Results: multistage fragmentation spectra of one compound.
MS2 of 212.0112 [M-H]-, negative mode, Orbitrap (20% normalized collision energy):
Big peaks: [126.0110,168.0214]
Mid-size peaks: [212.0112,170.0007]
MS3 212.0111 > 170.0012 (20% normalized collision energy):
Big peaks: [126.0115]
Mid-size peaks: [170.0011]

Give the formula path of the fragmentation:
C9H7ClNO3- -(C2H2O)-> C7H5ClNO2-
{"formula": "C9H8ClNO3", "smiles": "CC(=O)Nc1cc(Cl)ccc1C(=O)O", "name": "2-acetamido-4-chlorobenzoic acid"}
